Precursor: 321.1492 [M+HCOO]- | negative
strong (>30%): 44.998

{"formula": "C12H24N2O3S", "smiles": "CCC1CN(S(=O)(=O)C(C)C)CCC1NC(C)=O", "instrument": "Orbitrap ID-X", "collision_energy": "NCE 60%"}
